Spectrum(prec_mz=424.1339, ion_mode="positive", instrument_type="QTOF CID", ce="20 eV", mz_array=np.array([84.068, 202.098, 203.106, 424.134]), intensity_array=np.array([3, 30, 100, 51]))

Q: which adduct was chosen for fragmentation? [M+H]+
Possible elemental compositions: C16H26ClF4NO3S (+1.9 ppm), C22H21N3O4S (+3.2 ppm), C21H23ClFNO5 (+4.1 ppm), C12H22F4N5O5P (-6.7 ppm), C13H22ClF4N5O4 (-7.1 ppm); 199 CHNOPSFCl formulas within 10 ppm
Formula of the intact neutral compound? C22H21N3O4S
Candidate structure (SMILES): COc1ccc(S(=O)(=O)Nc2c(C)n(C)n(-c3ccccc3)c2=O)c2ccccc12
